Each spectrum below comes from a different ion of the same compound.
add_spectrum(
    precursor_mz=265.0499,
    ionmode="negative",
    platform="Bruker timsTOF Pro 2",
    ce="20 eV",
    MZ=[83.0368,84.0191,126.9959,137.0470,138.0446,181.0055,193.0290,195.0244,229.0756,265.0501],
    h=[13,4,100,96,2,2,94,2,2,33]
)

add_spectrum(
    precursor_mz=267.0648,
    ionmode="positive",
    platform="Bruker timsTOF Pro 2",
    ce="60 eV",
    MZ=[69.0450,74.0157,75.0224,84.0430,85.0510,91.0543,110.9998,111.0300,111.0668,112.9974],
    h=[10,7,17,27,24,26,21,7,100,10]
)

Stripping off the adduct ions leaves 266.0572 from 265.0499 as [M-H]-, 266.0575 from 267.0648 as [M+H]+.
Neutral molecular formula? C11H11ClN4O2. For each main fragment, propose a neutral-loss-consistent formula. from the [M-H]- precursor, 137.0470 C5H5N4O-; 126.9959 C6H4ClO-; 83.0368 C2H3N4-. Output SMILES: CC(Oc1ccccc1Cl)C(=O)Nc1nnc[nH]1. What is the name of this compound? 2-(2-chlorophenoxy)-N-(4H-1,2,4-triazol-3-yl)propanamide.
